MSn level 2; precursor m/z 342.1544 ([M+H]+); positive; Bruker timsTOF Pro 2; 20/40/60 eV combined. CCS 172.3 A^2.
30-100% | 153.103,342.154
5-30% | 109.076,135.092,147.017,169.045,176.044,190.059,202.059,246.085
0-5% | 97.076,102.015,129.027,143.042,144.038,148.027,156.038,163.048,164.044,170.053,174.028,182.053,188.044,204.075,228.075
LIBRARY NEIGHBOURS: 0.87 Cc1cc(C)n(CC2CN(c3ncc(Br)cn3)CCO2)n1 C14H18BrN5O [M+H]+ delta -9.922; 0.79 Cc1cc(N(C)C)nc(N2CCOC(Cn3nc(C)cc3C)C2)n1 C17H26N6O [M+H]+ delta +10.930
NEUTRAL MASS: 341.1463
FORMULA: C15H18F3N5O
FRAGMENTS: 246.085 C10H11F3N3O+; 202.059 C8H7F3N3+; 190.059 C7H7F3N3+; 176.044 C6H5F3N3+; 153.103 C8H13N2O+; 147.017 C5H2F3N2+; 135.092 C8H11N2+; 109.076 C6H9N2+
GROUPS: morpholine, pyrazole, pyrimidine, trifluoromethyl
SMILES: c1(C)cc(C)n(CC2CN(c3nccc(C(F)(F)F)n3)CCO2)n1
